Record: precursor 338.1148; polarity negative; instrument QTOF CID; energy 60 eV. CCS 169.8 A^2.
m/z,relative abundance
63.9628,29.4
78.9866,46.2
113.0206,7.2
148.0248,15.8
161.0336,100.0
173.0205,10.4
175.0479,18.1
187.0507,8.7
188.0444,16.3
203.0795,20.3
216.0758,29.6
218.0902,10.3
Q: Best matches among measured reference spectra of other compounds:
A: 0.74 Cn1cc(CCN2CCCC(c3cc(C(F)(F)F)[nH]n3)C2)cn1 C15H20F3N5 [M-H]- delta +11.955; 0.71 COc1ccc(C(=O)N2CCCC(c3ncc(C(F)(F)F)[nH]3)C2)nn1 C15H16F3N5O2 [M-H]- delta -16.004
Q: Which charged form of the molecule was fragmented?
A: [M-H]-
Q: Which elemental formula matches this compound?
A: C13H20F3N3O2S
Q: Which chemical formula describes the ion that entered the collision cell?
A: C13H19F3N3O2S-
Q: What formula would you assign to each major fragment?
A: 218.0902 C9H11F3N3-; 216.0758 C9H9F3N3-; 203.0795 C9H10F3N2-; 188.0444 C7H5F3N3-; 175.0479 C7H6F3N2-; 161.0336 C6H4F3N2-; 78.9866 CH3O2S-; 63.9628 O2S-
Q: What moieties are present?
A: sulfone; tertiary amine; piperidine; pyrazole; trifluoromethyl
Q: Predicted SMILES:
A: CS(=O)(=O)CCCN1CCCC(c2cc(C(F)(F)F)[nH]n2)C1
